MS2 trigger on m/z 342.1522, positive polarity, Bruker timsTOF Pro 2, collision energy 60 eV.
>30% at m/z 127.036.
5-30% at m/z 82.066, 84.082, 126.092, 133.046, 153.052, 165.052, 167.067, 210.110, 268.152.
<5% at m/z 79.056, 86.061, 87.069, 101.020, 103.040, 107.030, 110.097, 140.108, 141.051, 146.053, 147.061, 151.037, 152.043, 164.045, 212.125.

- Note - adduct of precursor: [M+H]+
- Interpret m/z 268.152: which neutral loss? C2H2O3
- Identify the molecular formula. C17H21F2NO4
- What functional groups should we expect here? carboxylic acid; amide; methoxy; benzene ring; piperidine; aryl fluoride
- Top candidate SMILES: COC(C)(C(=O)O)C(=O)N1CCC(Cc2ccc(F)c(F)c2)CC1
